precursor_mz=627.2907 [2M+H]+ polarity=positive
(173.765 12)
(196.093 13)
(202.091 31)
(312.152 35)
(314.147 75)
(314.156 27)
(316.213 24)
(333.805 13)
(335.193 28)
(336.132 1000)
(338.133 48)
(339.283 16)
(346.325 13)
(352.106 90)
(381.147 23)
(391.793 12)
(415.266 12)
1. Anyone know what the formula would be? C17H19N3O3
2. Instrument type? Bruker timsTOF Pro 2
3. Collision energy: 20/40/60 eV combined
4. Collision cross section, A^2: 238.6
